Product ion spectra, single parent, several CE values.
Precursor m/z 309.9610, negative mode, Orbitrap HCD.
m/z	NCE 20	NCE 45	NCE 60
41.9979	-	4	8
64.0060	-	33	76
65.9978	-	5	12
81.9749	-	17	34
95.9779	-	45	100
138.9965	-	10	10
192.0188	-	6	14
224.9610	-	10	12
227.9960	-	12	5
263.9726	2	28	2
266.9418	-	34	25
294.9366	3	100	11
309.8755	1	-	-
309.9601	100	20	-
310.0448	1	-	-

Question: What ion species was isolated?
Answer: [M-H]-
Question: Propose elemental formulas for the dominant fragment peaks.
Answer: 294.9366 C11H3Cl2N3OS-; 263.9726 C11H4Cl2N3O-; 227.9960 C11H3ClN3O-; 192.0188 C11H2N3O-; 138.9965 C5H3N2OS-
Question: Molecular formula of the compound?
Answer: C12H7Cl2N3OS
Question: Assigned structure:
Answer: CSc1nc(-c2ccc(Cl)cc2Cl)[nH]c(=O)c1C#N
